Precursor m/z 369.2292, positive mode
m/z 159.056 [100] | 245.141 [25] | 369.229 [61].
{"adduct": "[M+H]+", "neutral_mass": "368.2212", "candidate_formulas": "C21H28N4O2 (+1.9 ppm), C17H33FO7 (+2.4 ppm), C16H28F4N4O (+5.4 ppm), C18H38ClO3P (-7.6 ppm); 41 CHNOPSFCl formulas within 10 ppm", "formula": "C21H28N4O2", "fragments": "245.141 C13H17N4O+; 159.056 C9H7N2O+", "name": "2-cyclohexyl-1-[4-(1-methyl-1H-1,3-benzodiazole-5-carbonyl)piperazin-1-yl]ethan-1-one", "smiles": "c1nc2cc(C(=O)N3CCN(C(=O)CC4CCCCC4)CC3)ccc2n1C", "instrument": "Bruker timsTOF Pro 2", "collision_energy": "20 eV", "ccs": "199.6"}
